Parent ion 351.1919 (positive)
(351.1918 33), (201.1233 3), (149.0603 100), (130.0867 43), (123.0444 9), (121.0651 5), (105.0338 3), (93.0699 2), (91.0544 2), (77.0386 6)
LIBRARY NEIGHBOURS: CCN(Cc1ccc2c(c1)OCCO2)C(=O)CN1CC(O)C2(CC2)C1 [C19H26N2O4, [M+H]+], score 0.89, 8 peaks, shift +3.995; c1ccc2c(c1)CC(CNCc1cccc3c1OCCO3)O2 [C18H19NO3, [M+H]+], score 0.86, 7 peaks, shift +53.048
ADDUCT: [M+H]+
CANDIDATE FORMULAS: C18H26N2O5 (+1.3 ppm), C13H27ClN6O3 (+3.7 ppm), C13H27ClF4N4 (-4.0 ppm), C17H27N4O2P (-7.3 ppm); 43 CHNOPSFCl formulas within 10 ppm
FORMULA: C18H26N2O5
FRAGMENTS: 149.0603 C9H9O2+; 130.0867 C6H12NO2+; 123.0444 C7H7O2+; 121.0651 C8H9O+; 77.0386 C6H5+
GROUPS: amide, alcohol, tertiary amine, benzene ring, pyrrolidine
SMILES: CCN(Cc1ccc2c(c1)OCCO2)C(=O)CN1CC(O)CC1CO
INSTRUMENT: Bruker timsTOF Pro 2
COLLISION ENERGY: stepped 20/40/60 eV
CCS: 183.6
